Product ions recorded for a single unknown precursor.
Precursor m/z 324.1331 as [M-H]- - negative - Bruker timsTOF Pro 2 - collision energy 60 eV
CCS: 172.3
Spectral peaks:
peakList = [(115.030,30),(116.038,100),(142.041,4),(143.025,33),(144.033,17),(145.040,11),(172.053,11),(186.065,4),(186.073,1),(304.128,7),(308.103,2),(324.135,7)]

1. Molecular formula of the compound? C16H18F3N3O
2. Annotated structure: CC1(C)CN(C(=O)c2c[nH]c3ncccc23)CCC1C(F)(F)F
